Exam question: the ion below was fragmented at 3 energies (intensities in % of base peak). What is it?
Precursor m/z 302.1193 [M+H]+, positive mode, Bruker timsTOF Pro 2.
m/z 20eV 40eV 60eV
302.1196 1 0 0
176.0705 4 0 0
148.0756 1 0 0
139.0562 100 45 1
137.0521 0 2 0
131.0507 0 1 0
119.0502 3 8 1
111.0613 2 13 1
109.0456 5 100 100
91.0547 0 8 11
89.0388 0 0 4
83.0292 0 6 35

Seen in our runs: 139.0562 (C8H8FO+) tops the low-energy scan, 109.0456 (C7H6F+) tops the high-energy scan.
Question: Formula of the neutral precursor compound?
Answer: C17H16FNO3
Question: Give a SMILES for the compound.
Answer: COc1ccc(F)cc1CNC(=O)C1COc2ccccc21
Question: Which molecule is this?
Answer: N-[(5-fluoro-2-methoxyphenyl)methyl]-2,3-dihydro-1-benzofuran-3-carboxamide
